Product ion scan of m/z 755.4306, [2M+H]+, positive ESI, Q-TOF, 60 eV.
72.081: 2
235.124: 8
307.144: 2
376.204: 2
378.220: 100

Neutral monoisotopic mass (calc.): 377.2115. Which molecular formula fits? C20H28FN3O3. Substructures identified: ester, amide, methoxy, tertiary amine, aniline nitrogen, benzene ring, piperidine. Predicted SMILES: CCN1CCN(c2ccc(C(=O)N3CCC(C(=O)OC)CC3)cc2F)CC1.
